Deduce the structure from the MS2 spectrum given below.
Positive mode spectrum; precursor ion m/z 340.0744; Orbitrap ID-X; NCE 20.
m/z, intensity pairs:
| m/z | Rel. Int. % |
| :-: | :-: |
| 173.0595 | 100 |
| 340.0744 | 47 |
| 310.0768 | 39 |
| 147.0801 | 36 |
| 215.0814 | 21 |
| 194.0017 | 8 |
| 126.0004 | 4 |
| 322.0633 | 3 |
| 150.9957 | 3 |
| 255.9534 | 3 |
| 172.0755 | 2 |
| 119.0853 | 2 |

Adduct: [M+H]+
Formula: C17H13N3O3S
Smiles: Cc1ccc2c(C)c(C(=O)Nc3nonc3-c3cccs3)oc2c1
